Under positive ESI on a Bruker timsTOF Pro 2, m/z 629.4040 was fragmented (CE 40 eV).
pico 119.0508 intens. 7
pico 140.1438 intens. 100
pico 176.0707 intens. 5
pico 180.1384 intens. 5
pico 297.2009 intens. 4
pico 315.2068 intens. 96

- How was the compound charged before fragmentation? [2M+H]+
- Assigned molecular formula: C19H26N2O2
- Annotated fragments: 315.2068 C19H27N2O2+; 180.1384 C11H18NO+; 176.0707 C10H10NO2+; 140.1438 C9H18N+; 119.0508 C8H7O+
- Canonical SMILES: Cc1ccccc1C(=O)NCC(=O)N1CCC2(CCC(C)C2)C1
